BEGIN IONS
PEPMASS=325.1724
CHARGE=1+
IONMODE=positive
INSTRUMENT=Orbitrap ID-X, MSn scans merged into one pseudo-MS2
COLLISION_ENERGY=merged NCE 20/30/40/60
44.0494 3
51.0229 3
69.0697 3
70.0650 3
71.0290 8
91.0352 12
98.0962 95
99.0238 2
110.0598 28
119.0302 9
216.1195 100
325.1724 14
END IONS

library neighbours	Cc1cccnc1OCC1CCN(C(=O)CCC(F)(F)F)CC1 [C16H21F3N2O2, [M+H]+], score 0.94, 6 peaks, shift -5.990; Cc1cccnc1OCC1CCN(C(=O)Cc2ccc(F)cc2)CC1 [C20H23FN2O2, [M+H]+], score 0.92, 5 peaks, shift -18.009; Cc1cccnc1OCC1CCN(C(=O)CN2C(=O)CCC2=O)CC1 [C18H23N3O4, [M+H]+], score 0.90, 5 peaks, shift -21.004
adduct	[M+H]+
neutral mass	324.1649
formula	C17H22F2N2O2
fragments	216.1195 C11H16F2NO+, 110.0598 C6H8NO+, 98.0962 C6H12N+
smiles	Cc1cnccc1OCC1CCN(C(=O)C2CC(F)(F)C2)CC1
name	4-{[1-(3,3-difluorocyclobutanecarbonyl)piperidin-4-yl]methoxy}-3-methylpyridine
